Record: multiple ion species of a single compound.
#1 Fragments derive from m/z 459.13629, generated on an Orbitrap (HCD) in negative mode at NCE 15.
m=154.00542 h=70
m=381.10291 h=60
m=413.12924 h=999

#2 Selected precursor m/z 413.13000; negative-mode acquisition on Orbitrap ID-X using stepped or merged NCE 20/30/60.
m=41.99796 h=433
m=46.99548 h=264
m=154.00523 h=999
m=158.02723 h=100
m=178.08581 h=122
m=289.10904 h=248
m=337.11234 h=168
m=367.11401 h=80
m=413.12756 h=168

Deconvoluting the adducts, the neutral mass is 414.1381 from 459.13629 as [M+HCOO]-; 414.1373 from 413.13000 as [M-H]-.
{"formula": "C19H27ClN2O4S", "fragments": "from the [M+HCOO]- precursor, 413.12924 C19H26ClN2O4S-; 381.10291 C18H22ClN2O3S-", "smiles": "COC(=O)C(CCSC)NC(=O)C(CC(C)C)NC(=O)c1ccc(Cl)cc1"}
